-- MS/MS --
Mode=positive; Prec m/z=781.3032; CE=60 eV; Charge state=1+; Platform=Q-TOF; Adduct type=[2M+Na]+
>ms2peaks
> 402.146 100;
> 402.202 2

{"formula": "C18H25N3O4S"}
